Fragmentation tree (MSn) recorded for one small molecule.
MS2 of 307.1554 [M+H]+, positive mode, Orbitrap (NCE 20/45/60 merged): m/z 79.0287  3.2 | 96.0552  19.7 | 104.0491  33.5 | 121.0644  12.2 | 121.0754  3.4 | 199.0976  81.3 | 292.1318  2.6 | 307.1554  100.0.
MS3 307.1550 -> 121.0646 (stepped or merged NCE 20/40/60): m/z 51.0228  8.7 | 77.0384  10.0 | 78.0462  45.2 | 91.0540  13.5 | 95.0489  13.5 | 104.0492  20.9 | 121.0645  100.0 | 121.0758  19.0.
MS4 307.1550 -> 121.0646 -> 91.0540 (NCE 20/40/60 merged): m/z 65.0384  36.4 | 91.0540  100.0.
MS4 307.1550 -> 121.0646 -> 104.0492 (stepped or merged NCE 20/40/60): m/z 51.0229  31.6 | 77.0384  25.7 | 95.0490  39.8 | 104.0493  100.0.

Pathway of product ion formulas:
C18H19N4O+ -(C10H10N4)-> C8H9O+ -(CH2O)-> C7H7+
{"formula": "C18H18N4O", "smiles": "COc1ccc(Cc2c(N)nc(-c3ccccc3)nc2N)cc1"}
